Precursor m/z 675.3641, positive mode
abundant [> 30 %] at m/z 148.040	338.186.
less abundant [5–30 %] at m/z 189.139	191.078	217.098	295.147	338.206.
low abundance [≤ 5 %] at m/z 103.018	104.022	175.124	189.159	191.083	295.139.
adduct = [2M+H]+
formula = C20H23N3O2
fragments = 338.186 C20H24N3O2+; 217.098 C12H13N2O2+; 191.083 C10H11N2O2+; 189.139 C12H17N2+; 148.040 C8H6NO2+; 103.018 C7H3O+
smiles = Cc1cccc(N2CCN(C(=O)c3ccc(C(N)=O)cc3)CC2)c1C
instrument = Bruker timsTOF Pro 2
collision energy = 60 eV
ccs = 283.0
